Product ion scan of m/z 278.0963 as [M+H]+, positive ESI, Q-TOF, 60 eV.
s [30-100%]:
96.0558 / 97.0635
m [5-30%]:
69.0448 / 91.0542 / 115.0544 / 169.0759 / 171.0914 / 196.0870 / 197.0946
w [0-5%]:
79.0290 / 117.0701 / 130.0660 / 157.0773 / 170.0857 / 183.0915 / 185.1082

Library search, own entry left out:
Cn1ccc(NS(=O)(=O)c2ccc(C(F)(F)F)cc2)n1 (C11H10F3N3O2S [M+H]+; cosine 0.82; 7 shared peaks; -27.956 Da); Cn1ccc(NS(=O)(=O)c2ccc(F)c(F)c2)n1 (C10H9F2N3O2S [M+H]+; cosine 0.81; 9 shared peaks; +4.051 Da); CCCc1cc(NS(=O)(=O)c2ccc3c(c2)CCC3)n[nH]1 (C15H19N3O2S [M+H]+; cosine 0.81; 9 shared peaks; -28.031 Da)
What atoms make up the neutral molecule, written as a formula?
C13H15N3O2S
Fragmentation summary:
115.0544 C9H7+, 96.0558 C4H6N3+, 91.0542 C7H7+
What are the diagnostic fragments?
91.0542 = benzyl/tropylium
In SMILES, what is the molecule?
Cn1ccc(NS(=O)(=O)c2ccc3c(c2)CCC3)n1
